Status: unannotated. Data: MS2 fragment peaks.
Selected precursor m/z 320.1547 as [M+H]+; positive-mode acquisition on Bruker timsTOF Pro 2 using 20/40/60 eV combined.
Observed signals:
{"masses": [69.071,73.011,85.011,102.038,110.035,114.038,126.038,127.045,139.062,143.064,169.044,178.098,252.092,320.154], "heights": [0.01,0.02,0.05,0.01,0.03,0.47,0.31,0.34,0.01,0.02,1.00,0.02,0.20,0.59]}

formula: C15H21N5OS
groups: urea; pyrazole; thiazole
smiles: Cc1nc(C)c(CNC(=O)Nc2cnn(C(C)C3CC3)c2)s1
name: 3-[1-(1-cyclopropylethyl)-1H-pyrazol-4-yl]-1-[(2,4-dimethyl-1,3-thiazol-5-yl)methyl]urea
